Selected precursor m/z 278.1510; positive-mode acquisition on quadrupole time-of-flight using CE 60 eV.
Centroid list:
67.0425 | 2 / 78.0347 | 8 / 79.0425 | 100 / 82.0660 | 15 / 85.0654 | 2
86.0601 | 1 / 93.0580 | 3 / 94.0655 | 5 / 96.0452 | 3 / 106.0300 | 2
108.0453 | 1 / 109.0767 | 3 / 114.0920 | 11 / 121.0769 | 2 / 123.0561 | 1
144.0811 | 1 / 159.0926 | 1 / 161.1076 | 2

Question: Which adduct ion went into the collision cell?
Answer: [M+H]+
Question: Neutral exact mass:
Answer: 277.1426
Question: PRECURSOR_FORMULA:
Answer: C14H20N3O3+
Question: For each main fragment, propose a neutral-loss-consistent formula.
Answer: 114.0920 C6H12NO+; 94.0655 C6H8N+; 82.0660 C5H8N+; 79.0425 C5H5N+; 78.0347 C5H4N+
Question: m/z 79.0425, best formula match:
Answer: C5H5N+
Question: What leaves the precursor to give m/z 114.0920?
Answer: C8H8N2O2
Question: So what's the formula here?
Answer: C14H19N3O3
Question: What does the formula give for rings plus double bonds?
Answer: 7
Question: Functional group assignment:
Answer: amide, methoxy, pyridine, pyrrolidine
Question: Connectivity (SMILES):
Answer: c1cc(C(=O)N2CCCC2(COC)C(=O)NC)ccn1
